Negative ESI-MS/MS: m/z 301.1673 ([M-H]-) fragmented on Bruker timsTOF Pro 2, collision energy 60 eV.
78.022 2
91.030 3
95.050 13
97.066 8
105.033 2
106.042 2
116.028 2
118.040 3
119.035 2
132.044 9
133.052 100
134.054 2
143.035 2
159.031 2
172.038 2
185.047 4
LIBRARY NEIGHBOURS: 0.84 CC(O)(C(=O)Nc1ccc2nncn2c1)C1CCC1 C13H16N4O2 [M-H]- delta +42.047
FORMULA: C16H22N4O2
PRECURSOR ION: C16H21N4O2-
GROUPS: amide, pyridine
SMILES: CCC(OC1CCCCC1)C(=O)Nc1ccc2nncn2c1
